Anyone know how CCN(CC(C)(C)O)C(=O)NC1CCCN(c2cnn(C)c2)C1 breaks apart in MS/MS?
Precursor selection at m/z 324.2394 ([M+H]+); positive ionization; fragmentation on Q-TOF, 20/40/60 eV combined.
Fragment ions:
93.045 13 C5H5N2+
95.061 5 C5H7N2+
98.097 5 C6H12N+
100.112 19 C6H14N+
108.056 25 C5H6N3+
110.071 4 C5H8N3+
118.123 32 C6H16NO+
122.073 4 C6H8N3+
123.079 3
126.091 3 C7H12NO+
136.087 16 C7H10N3+
144.102 3 C7H14NO2+
160.087 13 C9H10N3+
164.119 79 C9H14N3+
176.082 12 C9H10N3O+
194.093 10
207.125 100 C10H15N4O+
306.229 6 C16H28N5O+
324.240 32 C16H30N5O2+
Collision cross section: 180.6
